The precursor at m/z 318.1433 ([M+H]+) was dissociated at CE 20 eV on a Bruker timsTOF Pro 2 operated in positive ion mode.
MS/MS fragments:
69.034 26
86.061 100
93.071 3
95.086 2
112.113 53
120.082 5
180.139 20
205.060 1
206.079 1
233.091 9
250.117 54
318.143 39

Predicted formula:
C14H18F3N3O2
Suggested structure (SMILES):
O=C(NC1(c2noc(C(F)(F)F)n2)CCCCCC1)C1CC1
